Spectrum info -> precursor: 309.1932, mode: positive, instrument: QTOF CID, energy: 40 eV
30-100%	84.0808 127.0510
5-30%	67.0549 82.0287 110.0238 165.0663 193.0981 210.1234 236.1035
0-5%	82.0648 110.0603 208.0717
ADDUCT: [M+H]+
FORMULA: C15H24N4O3
GROUPS: amide, urea, piperidine
SMILES: Cc1cc(C(=O)NC2CCN(C(=O)NC(C)(C)C)CC2)on1
